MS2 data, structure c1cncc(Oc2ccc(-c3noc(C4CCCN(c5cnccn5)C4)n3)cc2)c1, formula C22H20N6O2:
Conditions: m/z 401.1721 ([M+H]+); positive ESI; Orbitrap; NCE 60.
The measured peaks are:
Ion m/z	RelativeIntensity
53.039	0.04
55.054	0.04
67.054	0.17
79.042	0.04
81.045	0.05
94.065	0.08
96.056	0.04
97.040	0.20
107.060	0.09
108.056	0.62
120.056	0.05
122.071	0.10
134.071	0.68
162.103	1.00
172.087	0.09
212.082	0.21
